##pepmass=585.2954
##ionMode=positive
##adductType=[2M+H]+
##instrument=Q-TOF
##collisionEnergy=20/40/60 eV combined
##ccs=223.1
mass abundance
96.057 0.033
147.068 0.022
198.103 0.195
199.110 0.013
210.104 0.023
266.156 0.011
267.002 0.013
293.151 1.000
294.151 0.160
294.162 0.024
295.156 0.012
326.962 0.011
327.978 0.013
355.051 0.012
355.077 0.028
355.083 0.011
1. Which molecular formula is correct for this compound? C16H16N6
2. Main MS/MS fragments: 293.151 C16H17N6+, 198.103 C12H12N3+, 96.057 C4H6N3+
3. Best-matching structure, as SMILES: Cc1nnc2n1CCN(c1ccnc(-c3ccccc3)n1)C2
